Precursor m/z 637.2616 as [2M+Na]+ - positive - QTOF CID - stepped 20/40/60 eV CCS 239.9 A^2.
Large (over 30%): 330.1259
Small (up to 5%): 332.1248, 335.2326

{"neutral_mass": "307.1354", "formula": "C15H21N3O2S"}
